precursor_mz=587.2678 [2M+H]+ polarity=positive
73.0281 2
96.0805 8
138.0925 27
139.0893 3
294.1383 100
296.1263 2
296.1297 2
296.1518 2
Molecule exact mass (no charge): 293.1310
Neutral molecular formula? C13H19N5OS
Structure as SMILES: CC(C)(C)c1cnc(CSc2nnc(N)n2C2CC2)o1
Which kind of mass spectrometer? Bruker timsTOF Pro 2
Collision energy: 40 eV
